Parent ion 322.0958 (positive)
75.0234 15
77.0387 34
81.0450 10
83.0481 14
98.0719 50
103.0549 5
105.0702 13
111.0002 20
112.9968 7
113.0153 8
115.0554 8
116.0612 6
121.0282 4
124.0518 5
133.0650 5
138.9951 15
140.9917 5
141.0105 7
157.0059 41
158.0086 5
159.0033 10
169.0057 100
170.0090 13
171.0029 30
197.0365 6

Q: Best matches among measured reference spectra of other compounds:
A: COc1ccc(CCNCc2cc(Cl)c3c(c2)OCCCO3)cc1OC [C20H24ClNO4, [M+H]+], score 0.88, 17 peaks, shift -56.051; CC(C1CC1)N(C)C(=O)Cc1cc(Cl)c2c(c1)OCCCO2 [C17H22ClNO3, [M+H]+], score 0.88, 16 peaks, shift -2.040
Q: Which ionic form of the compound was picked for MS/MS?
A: [M+H]+
Q: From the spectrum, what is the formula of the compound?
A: C15H16ClN3O3
Q: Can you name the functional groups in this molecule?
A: amide; benzene ring; pyrazole; aryl chloride
Q: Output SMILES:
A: Cn1ccc(NC(=O)Cc2cc(Cl)c3c(c2)OCCCO3)n1
Q: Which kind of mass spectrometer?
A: Bruker timsTOF Pro 2
Q: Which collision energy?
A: 60 eV
Q: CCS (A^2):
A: 178.4
